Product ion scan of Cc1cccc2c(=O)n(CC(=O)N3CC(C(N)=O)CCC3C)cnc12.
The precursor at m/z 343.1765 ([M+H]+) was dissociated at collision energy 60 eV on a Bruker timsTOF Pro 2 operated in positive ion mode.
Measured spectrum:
89.0389 83
96.0811 51
98.0969 68
116.0500 456
143.0610 999
144.0467 759
146.0604 49
173.0714 289
